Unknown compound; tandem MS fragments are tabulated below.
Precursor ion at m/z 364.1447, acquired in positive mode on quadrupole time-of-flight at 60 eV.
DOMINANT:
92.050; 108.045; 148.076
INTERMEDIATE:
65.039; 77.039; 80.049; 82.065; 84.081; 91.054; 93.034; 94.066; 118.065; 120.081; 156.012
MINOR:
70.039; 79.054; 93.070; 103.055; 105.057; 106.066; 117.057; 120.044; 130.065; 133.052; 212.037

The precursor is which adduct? [M+H]+. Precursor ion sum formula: C16H22N5O3S+. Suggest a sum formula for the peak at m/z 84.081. C5H10N+. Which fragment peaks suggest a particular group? 84.081 = tetrahydropyridinium (piperidine type), 77.039 = phenyl. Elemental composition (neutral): C16H21N5O3S. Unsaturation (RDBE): 9. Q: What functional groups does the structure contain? amide; sulfonamide; benzene ring; piperidine. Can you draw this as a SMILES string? CCC(=O)Nc1ccc(S(=O)(=O)N2CCCC(n3cncn3)C2)cc1.
